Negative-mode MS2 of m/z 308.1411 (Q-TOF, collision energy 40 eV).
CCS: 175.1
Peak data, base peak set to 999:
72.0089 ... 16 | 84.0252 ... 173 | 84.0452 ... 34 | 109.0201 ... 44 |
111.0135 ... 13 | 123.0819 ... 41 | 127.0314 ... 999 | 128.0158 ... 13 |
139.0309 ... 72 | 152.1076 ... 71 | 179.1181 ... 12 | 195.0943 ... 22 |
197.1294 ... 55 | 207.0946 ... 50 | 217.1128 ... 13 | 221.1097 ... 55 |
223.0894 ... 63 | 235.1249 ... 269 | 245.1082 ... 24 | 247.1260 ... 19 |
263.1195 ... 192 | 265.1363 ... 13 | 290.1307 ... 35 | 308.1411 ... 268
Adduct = [M-H]-
Neutral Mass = 309.1489
Fragments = 263.1195 C14H16FN2O2-, 235.1249 C13H16FN2O-, 139.0309 C6H4FN2O-, 127.0314 C5H4FN2O-, 84.0252 C4H3FN-
Formula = C15H20FN3O3
Rdbe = 7
Smiles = NC(=O)C1CCC(C2CCN(C(=O)c3cc(F)c[nH]3)CC2)O1
